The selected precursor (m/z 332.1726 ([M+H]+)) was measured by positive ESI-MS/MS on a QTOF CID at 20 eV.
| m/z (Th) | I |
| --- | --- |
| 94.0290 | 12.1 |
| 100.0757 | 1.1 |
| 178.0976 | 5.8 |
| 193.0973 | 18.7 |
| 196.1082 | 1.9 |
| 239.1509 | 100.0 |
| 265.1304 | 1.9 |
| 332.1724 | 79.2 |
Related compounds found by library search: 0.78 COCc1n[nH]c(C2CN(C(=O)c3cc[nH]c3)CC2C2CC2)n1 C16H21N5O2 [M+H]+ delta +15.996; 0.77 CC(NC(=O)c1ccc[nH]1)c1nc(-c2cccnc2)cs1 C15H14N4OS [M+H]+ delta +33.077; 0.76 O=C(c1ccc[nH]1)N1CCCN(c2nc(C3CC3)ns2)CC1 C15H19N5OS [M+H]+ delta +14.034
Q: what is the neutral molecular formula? C16H21N5O3
Can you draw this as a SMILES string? CN(CC1CN(C(=O)c2cc[nH]c2)CCO1)c1nccn(C)c1=O
